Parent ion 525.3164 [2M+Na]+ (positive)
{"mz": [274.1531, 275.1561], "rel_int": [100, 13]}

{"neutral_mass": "251.1634", "formula": "C13H21N3O2", "rdbe": "5", "instrument": "Bruker timsTOF Pro 2", "collision_energy": "20 eV", "ccs": "229.4"}
